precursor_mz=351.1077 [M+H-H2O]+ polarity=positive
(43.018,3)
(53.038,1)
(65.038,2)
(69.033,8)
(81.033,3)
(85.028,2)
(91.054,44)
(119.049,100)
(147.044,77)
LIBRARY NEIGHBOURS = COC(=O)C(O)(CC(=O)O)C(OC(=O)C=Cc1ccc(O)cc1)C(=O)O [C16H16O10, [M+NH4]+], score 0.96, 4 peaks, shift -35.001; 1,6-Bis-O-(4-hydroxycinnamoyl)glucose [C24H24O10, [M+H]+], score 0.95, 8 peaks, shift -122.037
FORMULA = C17H20O9
FRAGMENTS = 147.044 C9H7O2+; 119.049 C8H7O+; 91.054 C7H7+; 81.033 C5H5O+; 69.033 C4H5O+
CLASS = Hydroxycinnamic acids and derivatives
SMILES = c1(C=CC(=O)OC2C(O)OC(CO)C(O)C2OC(C)=O)ccc(O)cc1
INSTRUMENT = Orbitrap ID-X
COLLISION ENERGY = 60% (normalized)
